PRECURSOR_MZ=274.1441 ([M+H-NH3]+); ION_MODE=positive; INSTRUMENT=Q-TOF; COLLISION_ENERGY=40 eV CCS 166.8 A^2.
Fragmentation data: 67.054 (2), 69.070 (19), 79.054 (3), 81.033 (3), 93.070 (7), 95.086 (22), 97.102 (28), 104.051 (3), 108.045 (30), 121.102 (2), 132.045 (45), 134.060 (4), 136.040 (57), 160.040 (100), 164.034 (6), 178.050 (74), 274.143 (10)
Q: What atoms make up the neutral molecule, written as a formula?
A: C16H22N2O3
Q: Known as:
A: 5-hydroxy-2-[2-(2-methylcyclohexyl)acetamido]benzamide
Q: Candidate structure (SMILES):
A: CC1CCCCC1CC(=O)Nc1ccc(O)cc1C(N)=O
